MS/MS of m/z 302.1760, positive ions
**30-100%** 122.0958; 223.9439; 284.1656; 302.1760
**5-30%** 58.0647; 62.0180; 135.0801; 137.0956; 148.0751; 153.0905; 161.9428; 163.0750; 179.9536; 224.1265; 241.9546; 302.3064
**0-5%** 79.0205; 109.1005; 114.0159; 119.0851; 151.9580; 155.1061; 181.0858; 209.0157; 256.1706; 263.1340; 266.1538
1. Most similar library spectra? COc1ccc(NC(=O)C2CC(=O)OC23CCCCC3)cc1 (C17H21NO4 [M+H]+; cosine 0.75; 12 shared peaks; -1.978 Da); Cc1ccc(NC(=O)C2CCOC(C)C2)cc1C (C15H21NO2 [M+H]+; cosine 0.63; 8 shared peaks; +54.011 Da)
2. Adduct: [M+H]+
3. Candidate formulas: C15H24FNO4 (-0.7 ppm), C10H25ClFN5O2 (+2.1 ppm), C18H23NO3 (+3.1 ppm); 10 CHNOPSFCl formulas within 5 ppm
4. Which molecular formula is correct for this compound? C18H23NO3
5. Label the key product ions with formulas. 163.0750 C10H11O2+; 153.0905 C9H13O2+; 148.0751 C9H10NO+; 137.0956 C9H13O+; 122.0958 C8H12N+
6. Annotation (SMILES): Cc1ccc(C)c(NC(=O)C2CC(=O)OC23CCCCC3)c1
7. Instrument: Orbitrap ID-X
8. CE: NCE 15%
